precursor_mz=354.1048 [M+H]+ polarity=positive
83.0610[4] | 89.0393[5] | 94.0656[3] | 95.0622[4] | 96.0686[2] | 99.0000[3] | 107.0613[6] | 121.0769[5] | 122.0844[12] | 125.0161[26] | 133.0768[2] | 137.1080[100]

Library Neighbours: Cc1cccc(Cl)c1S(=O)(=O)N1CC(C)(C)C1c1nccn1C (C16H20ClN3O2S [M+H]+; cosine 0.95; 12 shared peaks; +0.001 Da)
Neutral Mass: 353.0965
Candidate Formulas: C21H17ClFNO (-2.1 ppm), C9H19F4N5OS2 (+2.3 ppm), C16H20ClN3O2S (+3.0 ppm), C22H15N3S (-3.2 ppm), C9H17ClFN9OS (+7.3 ppm); 98 CHNOPSFCl formulas within 10 ppm
Formula: C16H20ClN3O2S
Precursor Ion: C16H21ClN3O2S+
Fragments: 137.1080 C8H13N2+; 122.0844 C7H10N2+; 121.0769 C7H9N2+; 89.0393 C7H5+; 83.0610 C4H7N2+
Smiles: Cc1ccc(S(=O)(=O)N2CC(C)(C)C2c2nccn2C)cc1Cl
Instrument: Bruker timsTOF Pro 2
Collision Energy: 60 eV
